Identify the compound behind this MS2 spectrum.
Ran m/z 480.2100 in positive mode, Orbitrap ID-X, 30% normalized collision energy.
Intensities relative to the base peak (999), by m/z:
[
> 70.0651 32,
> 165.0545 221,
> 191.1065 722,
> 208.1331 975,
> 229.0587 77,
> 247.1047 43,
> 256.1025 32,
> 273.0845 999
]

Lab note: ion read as [M+H]+, so M = 480.2100 - 1.0073 = 479.2027 Da.
Formula: C24H28F3N3O4, -1.0 ppm, RDBE 11 (one of 117 candidates at 5 ppm).
Product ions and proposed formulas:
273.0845 C12H12F3N2O2+, loss of C12H17NO2
229.0587 C10H8F3N2O+, loss of C14H21NO3
208.1331 C12H18NO2+, loss of C12H11F3N2O2
191.1065 C12H15O2+, loss of C12H14F3N3O2
70.0651 C4H8N+, loss of C20H21F3N2O4; pyrrolinium (proline/pyrrolidine immonium)
Fragment-to-structure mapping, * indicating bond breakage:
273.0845 *C(=O)Nc1cc(C(F)(F)F)ccc1N1CCOCC1
208.1331 *N1CCCC1c1ccc(OC)c(OC)c1
191.1065 *CCCC(*)c1ccc(OC)c(OC)c1
70.0651 *C1CCCN1*
Answer: C24H28F3N3O4, COc1ccc(C2CCCN2C(=O)Nc2cc(C(F)(F)F)ccc2N2CCOCC2)cc1OC
